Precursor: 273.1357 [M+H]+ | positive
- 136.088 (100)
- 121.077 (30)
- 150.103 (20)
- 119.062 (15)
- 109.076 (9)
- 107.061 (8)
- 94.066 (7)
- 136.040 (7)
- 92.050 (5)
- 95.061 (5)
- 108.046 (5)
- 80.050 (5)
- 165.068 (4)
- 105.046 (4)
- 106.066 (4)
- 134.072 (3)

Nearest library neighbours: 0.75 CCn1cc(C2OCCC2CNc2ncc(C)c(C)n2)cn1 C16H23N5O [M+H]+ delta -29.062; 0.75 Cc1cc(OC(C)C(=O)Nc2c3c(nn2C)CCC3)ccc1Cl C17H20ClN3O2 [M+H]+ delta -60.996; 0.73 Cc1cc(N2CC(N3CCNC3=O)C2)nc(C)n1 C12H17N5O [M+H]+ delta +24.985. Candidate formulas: C11H17FN4O3 (-0.2 ppm), C9H19F3N4S (+0.6 ppm), C14H16N4O2 (+4.0 ppm), C14H24OS2 (+5.8 ppm), C11H22F2O3S (+9.7 ppm); 20 CHNOPSFCl formulas within 10 ppm. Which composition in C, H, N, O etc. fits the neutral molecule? C14H16N4O2. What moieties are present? amide; pyridine; pyrazole. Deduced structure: CC1CN(C(=O)COc2cccnc2)Cc2c[nH]nc21. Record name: 1-{7-methyl-2H,4H,5H,6H,7H-pyrazolo[4,3-c]pyridin-5-yl}-2-(pyridin-3-yloxy)ethan-1-one. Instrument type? Bruker timsTOF Pro 2. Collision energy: 40 eV.
